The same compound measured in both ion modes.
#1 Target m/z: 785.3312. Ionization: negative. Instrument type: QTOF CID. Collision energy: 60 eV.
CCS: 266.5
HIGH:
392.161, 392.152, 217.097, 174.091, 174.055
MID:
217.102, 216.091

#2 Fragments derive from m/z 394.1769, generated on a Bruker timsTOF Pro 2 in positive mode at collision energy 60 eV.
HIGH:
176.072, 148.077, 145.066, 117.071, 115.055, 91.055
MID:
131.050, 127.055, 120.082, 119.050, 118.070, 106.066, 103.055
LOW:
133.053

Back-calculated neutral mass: 393.1692 from 785.3312 as [2M-H]-, 393.1696 from 394.1769 as [M+H]+.
Predicted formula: C22H23N3O4. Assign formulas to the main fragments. from the [2M-H]- precursor, 392.161 C22H22N3O4-; 217.097 C12H13N2O2-; 174.091 C11H12NO-; 174.055 C10H8NO2-. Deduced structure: CC(NC(=O)N(C)C(C)c1cc2ccccc2o1)c1ccc2c(c1)NC(=O)CO2.
